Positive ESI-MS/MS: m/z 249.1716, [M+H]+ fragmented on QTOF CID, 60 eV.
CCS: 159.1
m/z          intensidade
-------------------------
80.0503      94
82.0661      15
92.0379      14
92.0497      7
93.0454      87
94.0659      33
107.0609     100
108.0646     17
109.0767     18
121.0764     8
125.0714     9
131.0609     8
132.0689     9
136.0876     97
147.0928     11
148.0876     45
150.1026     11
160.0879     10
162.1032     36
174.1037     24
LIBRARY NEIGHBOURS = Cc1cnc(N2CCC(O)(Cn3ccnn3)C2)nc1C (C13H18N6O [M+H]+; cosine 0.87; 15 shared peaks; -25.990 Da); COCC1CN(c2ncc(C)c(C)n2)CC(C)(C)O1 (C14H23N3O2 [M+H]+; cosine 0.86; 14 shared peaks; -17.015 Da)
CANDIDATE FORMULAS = C10H21FN4O2 (-2.1 ppm), C13H20N4O (+2.5 ppm), C11H25N2O2P (-4.2 ppm), C13H28S2 (+4.4 ppm), C12H25ClN2O (-4.9 ppm); 6 CHNOPSFCl formulas within 10 ppm
FORMULA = C13H20N4O
FRAGMENTS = 174.1037 C10H12N3+, 162.1032 C9H12N3+, 148.0876 C8H10N3+, 136.0876 C7H10N3+, 107.0609 C6H7N2+, 94.0659 C6H8N+, 93.0454 C5H5N2+, 80.0503 C5H6N+
SMILES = Cc1cnc(N2CC3OCCN(C)C3C2)nc1C
NAME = 2-[(4aS,7aR)-4-methyl-octahydropyrrolo[3,4-b][1,4]oxazin-6-yl]-4,5-dimethylpyrimidine
